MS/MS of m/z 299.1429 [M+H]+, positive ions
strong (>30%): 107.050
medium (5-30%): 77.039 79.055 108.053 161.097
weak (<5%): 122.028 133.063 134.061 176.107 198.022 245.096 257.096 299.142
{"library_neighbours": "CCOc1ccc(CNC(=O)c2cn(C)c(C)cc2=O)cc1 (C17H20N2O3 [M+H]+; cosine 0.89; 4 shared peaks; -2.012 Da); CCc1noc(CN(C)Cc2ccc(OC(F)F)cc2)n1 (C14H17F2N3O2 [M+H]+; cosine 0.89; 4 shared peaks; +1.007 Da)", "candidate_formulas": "C14H19F5O (+0.1 ppm), C12H16F2N6O (+0.9 ppm), C14H22N2O3S (+1.7 ppm), C11H20F2N2O5 (+5.4 ppm); 32 CHNOPSFCl formulas within 10 ppm", "formula": "C14H22N2O3S", "smiles": "CCN(C)S(=O)(=O)N(Cc1cccc(O)c1)CC1CC1", "instrument": "Bruker timsTOF Pro 2", "collision_energy": "20/40/60 eV combined", "ccs": "161.6"}
